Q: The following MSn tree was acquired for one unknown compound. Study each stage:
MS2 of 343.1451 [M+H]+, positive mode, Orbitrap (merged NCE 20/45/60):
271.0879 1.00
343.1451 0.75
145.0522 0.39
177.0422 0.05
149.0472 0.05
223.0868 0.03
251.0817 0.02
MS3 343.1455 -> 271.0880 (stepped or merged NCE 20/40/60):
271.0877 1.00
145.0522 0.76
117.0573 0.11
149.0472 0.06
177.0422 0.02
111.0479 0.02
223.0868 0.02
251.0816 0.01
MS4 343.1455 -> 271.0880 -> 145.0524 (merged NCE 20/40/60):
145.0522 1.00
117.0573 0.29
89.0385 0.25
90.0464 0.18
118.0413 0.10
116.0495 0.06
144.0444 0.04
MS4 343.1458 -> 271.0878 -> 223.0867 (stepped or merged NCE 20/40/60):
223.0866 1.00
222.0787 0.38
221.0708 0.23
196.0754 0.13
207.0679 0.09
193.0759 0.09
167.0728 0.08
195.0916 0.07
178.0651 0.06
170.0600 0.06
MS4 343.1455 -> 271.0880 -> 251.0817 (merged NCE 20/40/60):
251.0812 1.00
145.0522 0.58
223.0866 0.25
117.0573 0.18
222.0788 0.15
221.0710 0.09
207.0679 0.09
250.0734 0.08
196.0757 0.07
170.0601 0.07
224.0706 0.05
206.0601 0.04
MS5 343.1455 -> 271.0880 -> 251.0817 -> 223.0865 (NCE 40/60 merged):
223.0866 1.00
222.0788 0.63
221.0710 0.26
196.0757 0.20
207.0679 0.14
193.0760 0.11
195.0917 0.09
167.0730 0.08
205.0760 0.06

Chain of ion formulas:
C19H20FN2O3+ -(C4H8O)-> C15H12FN2O2+ -(C6H5FNO)-> C9H7NO+
C19H20FN2O3+ -(C4H8O)-> C15H12FN2O2+ -(CHFO)-> C14H11N2O+
C19H20FN2O3+ -(C4H8O)-> C15H12FN2O2+ -(FH)-> C15H11N2O2+ -(CO)-> C14H11N2O+
1. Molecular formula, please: C19H19FN2O3
2. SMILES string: CC(C)(O)COc1ccc2c(Oc3ccc(N)cc3F)ccnc2c1
